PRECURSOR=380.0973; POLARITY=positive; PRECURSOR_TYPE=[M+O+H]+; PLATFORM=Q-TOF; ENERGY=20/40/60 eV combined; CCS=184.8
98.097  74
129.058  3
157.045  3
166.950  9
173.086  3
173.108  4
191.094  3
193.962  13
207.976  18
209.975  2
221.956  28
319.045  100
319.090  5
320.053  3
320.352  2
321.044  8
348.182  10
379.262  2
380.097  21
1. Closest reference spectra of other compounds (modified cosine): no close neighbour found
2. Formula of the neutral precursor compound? C17H22BrN3O
3. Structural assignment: c1c(C(=O)N2CCCC(N(C)C)CC2)[nH]c2cccc(Br)c12
